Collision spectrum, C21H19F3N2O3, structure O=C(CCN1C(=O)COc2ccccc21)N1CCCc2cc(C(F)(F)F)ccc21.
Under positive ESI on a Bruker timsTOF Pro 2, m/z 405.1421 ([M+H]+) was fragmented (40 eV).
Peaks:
107.049 2 C7H7O+
134.060 62 C8H8NO+
150.055 5 C8H8NO2+
162.055 100 C9H8NO2+
204.066 15 C11H10NO3+
256.095 2 C13H13F3NO+
CCS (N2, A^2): 193.7
